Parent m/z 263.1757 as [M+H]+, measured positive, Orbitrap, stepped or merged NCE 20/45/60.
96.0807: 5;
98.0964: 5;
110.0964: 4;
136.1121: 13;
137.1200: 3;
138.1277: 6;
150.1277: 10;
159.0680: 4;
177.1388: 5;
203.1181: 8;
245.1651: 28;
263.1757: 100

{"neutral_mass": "262.1681", "candidate_formulas": "C15H22N2O2 (+1.1 ppm), C8H22N8S (-1.5 ppm), C12H23FN2O3 (-3.2 ppm), C10H23ClN6 (+4.4 ppm)", "formula": "C15H22N2O2", "fragments": "245.1651 C15H21N2O+, 203.1181 C12H15N2O+, 177.1388 C11H17N2+, 150.1277 C10H16N+, 138.1277 C9H16N+, 136.1121 C9H14N+, 98.0964 C6H12N+, 96.0807 C6H10N+", "class": "Lupin alkaloids / Matrine alkaloids", "np_class": "Alkaloids / Lysine alkaloids / Quinolizidine alkaloids", "smiles": "C1C=CC(=O)N2CC3CCC[N+]4([O-])CCCC(C12)C34", "name": "Oxysophocarpine", "main_genus": "Sophora"}
